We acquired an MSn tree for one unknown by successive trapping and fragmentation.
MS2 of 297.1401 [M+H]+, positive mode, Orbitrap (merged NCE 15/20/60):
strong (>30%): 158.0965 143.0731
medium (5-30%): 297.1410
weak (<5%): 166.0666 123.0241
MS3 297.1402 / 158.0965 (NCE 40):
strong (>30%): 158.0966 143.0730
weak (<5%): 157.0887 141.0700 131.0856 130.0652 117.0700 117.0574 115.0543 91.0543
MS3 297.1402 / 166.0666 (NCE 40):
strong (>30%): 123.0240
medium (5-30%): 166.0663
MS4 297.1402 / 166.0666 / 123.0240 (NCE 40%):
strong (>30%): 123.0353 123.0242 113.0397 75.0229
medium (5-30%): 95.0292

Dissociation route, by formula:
C18H18FN2O+, minus C7H6FNO gives C11H12N+
C18H18FN2O+, minus C9H9N gives C9H9FNO+, minus C2H5N gives C7H4FO+
Neutral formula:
C18H17FN2O
Chemical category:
Indoles
Give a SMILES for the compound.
Cc1[nH]c2ccccc2c1CCNC(=O)c1ccccc1F
